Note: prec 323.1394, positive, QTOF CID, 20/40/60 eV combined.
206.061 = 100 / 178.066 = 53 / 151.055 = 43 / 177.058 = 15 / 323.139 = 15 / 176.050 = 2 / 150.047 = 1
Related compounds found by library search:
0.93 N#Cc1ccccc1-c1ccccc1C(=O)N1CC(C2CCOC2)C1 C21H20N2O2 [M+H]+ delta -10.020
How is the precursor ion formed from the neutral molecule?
[M+H]+
Determine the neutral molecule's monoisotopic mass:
322.1317
Which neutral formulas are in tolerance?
C19H18N2O3 (+1.2 ppm), C13H19N6O2P (+4.4 ppm), C12H15FN8O2 (+6.0 ppm), C16H22N2O3S (-9.3 ppm); 47 CHNOPSFCl formulas within 10 ppm
Which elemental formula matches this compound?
C19H18N2O3
What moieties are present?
amide, nitrile, benzene ring
SMILES:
N#Cc1ccccc1-c1ccccc1C(=O)NCC1COCCO1
